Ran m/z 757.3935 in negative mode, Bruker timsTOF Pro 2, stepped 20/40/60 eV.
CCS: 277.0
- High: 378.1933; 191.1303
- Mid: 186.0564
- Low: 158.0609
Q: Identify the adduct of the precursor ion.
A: [2M-H]-
Q: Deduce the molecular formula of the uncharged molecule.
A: C21H25N5O2
Q: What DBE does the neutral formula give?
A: 12
Q: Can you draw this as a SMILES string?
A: COc1ccc2[nH]cc(CC(=O)N3CCCC(c4n[nH]c(C5CC5)n4)C3)c2c1
